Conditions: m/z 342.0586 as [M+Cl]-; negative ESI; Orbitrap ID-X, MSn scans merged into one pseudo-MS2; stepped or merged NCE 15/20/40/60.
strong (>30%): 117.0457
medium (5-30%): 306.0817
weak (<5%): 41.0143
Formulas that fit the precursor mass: C10H12F3N5O3 (-0.1 ppm), C16H13N5S (+0.1 ppm), C7H17Cl2F2N7 (+0.5 ppm), C7H19ClFN5O3S (+3.5 ppm), C13H20ClFNO2P (-4.0 ppm); 22 CHNOPSFCl formulas within 5 ppm. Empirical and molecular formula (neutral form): C16H13N5S. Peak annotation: 306.0817 C16H12N5S-, 117.0457 C7H5N2-. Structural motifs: aniline nitrogen; benzene ring; imidazole. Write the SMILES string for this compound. c1ccc(Nc2nnc(Cn3cnc4ccccc43)s2)cc1.
